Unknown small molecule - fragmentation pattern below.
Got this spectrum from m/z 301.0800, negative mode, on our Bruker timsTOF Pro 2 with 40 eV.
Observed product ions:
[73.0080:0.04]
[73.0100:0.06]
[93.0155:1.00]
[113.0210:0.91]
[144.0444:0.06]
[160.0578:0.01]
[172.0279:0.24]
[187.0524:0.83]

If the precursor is [M-H]-, then M = 301.0800 + 1.0073 = 302.0873 Da.
formula_candidates=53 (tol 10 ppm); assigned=C16H12F2N2O2; error=+2.0 ppm; rdbe=11
Diagnostic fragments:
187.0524 C10H7N2O2-, loss of C6H4F2
172.0279 C9H4N2O2-, loss of C7H7F2
144.0444 C9H6NO-, loss of C7H5F2NO
113.0210 C6H3F2-, loss of C10H8N2O2
73.0080 C6H-, loss of C10H10F2N2O2
Likely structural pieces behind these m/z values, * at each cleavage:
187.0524 *C(=O)Nc1ccc2c(c1)CC(=O)N2C
172.0279 *C(=O)Nc1ccc2c(c1)CC(=O)N2*
144.0444 *c1ccc2c(c1)CC(=O)N2C
113.0210 *c1cc(F)ccc1F
These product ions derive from CN1C(=O)Cc2cc(NC(=O)c3cc(F)ccc3F)ccc21, molecular formula C16H12F2N2O2.
